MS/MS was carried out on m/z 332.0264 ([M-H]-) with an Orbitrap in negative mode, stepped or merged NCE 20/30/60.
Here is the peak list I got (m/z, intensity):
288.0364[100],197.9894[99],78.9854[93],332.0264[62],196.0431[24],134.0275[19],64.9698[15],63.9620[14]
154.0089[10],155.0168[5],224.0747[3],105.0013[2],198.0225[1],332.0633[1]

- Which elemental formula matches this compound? C12H15NO6S2
- SMILES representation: Cc1cc(C(=O)O)ccc1S(=O)(=O)N1CCS(=O)(=O)CC1
